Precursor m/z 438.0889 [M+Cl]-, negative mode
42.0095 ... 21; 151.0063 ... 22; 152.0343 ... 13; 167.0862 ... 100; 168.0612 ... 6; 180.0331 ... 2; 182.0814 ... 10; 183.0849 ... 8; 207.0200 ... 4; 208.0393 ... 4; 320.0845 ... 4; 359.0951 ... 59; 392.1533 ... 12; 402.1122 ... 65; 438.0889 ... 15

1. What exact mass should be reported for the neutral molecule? 403.1200
2. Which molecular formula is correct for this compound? C22H18ClN5O
3. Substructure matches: amide; benzene ring; aryl chloride
4. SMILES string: O=C(NCc1nnnn1-c1ccc(Cl)cc1)C(c1ccccc1)c1ccccc1
5. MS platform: Orbitrap ID-X, MSn scans merged into one pseudo-MS2
6. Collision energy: merged NCE 15/20/40/60
